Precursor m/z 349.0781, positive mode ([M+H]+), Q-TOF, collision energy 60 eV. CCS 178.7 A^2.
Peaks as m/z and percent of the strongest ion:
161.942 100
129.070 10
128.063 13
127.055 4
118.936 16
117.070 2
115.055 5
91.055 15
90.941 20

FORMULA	C17H17ClN2O2S
SMILES	O=C(c1snc(O)c1Cl)N1CC(c2ccccc2)C2(CCC2)C1
